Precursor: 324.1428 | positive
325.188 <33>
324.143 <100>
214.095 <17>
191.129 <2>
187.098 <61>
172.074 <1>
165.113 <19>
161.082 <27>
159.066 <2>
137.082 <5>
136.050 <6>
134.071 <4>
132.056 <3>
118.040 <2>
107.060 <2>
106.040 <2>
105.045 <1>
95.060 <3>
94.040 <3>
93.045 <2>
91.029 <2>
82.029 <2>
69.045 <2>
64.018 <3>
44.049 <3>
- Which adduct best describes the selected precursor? [M+Na]+
- Which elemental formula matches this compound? C15H19N5O2
- Precursor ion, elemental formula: C15H19N5NaO2+
- Formula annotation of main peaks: 214.095 C10H13N3NaO+; 136.050 C6H6N3O+; 134.071 C7H8N3+; 94.040 C4H4N3+; 44.049 C2H6N+
- Ring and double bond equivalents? 9
- Give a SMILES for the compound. Cc1ccc(OC2CCCN(C(=O)Cn3cccn3)C2)nn1
- Instrument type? Orbitrap ID-X, MSn scans merged into one pseudo-MS2
- Energy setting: NCE 20/40/45/60 merged
